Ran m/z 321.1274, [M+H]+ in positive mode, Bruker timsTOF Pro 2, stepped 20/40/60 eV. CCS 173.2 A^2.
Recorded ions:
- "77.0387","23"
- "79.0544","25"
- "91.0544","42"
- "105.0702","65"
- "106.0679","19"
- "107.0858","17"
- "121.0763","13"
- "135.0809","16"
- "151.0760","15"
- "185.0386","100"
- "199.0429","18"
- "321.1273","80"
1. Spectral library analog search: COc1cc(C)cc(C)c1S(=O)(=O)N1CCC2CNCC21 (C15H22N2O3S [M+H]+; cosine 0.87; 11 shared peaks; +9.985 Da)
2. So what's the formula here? C16H20N2O3S
3. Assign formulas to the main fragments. 199.0429 C9H11O3S+; 107.0858 C8H11+; 105.0702 C8H9+; 91.0544 C7H7+; 77.0387 C6H5+
4. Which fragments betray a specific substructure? 77.0387 = phenyl
5. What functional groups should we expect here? methoxy, sulfonamide, benzene ring, pyridine
6. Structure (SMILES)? COc1ccc(S(=O)(=O)NCCc2ccccn2)c(C)c1C
